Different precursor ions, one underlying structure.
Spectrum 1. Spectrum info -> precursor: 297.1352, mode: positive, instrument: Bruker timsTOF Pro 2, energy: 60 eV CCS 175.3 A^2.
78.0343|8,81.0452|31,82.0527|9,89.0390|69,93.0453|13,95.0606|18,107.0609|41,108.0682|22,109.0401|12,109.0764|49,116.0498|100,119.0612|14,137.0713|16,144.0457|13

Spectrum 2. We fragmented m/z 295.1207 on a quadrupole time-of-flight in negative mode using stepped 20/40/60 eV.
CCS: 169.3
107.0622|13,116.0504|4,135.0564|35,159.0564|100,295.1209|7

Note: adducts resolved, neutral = 296.1279 from 297.1352 as [M+H]+, 296.1280 from 295.1207 as [M-H]-.
Composition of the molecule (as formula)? C16H16N4O2. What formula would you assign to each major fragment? from the [M+H]+ precursor, 116.0498 C8H6N+; 109.0764 C6H9N2+; 107.0609 C6H7N2+; 89.0390 C7H5+; 81.0452 C4H5N2+. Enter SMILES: Cc1cc(C#N)ccc1C(=O)NC1(c2ncc[nH]2)CCOC1. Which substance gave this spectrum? 4-cyano-N-[3-(1H-imidazol-2-yl)oxolan-3-yl]-2-methylbenzamide.
